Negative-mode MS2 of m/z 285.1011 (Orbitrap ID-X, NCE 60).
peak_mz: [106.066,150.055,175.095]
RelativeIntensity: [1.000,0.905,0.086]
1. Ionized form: [M+Cl]-
2. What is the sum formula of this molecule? C13H18N2O3
3. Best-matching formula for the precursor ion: C13H18ClN2O3-
4. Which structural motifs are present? carboxylic acid; urea; benzene ring
5. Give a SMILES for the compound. Cc1ccc(C(=O)O)cc1NC(=O)NC(C)(C)C
